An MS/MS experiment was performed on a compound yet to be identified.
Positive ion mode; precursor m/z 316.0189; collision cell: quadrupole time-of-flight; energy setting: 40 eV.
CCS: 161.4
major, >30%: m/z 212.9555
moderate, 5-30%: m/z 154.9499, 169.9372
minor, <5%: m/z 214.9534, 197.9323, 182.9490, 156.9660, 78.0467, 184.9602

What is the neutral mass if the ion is [M+H]+? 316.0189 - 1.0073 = 315.0116 Da.
Allowing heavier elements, C12H14BrNO4 fits at +3.2 ppm (RDBE 6).
Working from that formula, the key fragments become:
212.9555 C8H6BrO2+, loss of C4H9NO2
197.9323 C7H3BrO2+, loss of C5H12NO2
169.9372 C6H3BrO+, loss of C6H12NO3
154.9499 C6H4Br+, loss of C6H11NO4
Identified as 3-[(4-bromo-2-methoxyphenyl)formamido]-2-methylpropanoic acid (C12H14BrNO4); SMILES: COc1cc(Br)ccc1C(=O)NCC(C)C(=O)O
